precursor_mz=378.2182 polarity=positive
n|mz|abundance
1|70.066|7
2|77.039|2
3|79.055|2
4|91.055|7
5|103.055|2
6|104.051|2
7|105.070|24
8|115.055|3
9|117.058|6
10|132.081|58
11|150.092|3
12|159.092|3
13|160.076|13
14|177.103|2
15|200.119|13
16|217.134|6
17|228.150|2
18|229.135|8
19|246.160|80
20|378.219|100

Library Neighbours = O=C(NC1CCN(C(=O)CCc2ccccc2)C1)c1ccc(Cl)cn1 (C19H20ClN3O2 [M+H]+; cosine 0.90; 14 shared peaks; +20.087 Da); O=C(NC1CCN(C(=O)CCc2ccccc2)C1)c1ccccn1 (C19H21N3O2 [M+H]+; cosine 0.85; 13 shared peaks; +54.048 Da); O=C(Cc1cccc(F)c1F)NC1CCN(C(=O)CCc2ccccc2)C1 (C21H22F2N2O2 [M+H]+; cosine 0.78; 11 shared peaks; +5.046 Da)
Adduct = [M+H]+
Candidate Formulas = C16H27N9S (-0.2 ppm), C23H27N3O2 (+1.6 ppm), C15H28F5N3O2 (+2.0 ppm); 44 CHNOPSFCl formulas within 10 ppm
Formula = C23H27N3O2
Fragments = 246.160 C14H20N3O+, 132.081 C9H10N+, 105.070 C8H9+
Smiles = O=C(NC1CCN(C(=O)CCc2ccccc2)C1)c1ccc2c(n1)CCCC2
Instrument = Bruker timsTOF Pro 2
Collision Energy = 20/40/60 eV combined
Ccs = 185.9
